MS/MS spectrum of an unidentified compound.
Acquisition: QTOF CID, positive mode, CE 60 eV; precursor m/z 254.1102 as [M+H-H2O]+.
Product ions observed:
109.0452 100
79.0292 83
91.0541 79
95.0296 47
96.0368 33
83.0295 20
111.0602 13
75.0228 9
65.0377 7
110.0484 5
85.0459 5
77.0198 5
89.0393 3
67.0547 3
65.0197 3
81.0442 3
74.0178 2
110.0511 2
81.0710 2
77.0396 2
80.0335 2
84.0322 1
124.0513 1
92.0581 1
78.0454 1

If [M+H-H2O]+ is correct, the neutral compound is 254.1102 + 17.0033 = 271.1135 Da.
How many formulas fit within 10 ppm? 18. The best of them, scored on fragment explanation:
C12H15F2N3O2 +0.9 ppm, 99%
C13H19FNO2P -0.9 ppm, 95%
C14H19ClFNO -1.6 ppm, 95%
C15H14FN3O +5.2 ppm, 95%
C12H18FN3OS -7.3 ppm, 96%
m/z 77.0198 fits C12H15F2N3O2 (as C3H3F2+) and rules out C12H18FN3OS.
The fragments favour C12H15F2N3O2 (+0.9 ppm; RDBE 6).
Consistent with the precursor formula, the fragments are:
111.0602 C7H8F+, loss of C5H6FN3O
109.0452 C7H6F+, loss of C5H8FN3O
95.0296 C6H4F+, loss of C6H10FN3O
83.0295 C5H4F+, loss of C7H10FN3O
79.0292 C4H3N2+, loss of C8H11F2NO
Result: N-[(4,4-difluoro-1-hydroxycyclohexyl)methyl]pyrazine-2-carboxamide | C12H15F2N3O2 | O=C(NCC1(O)CCC(F)(F)CC1)c1cnccn1
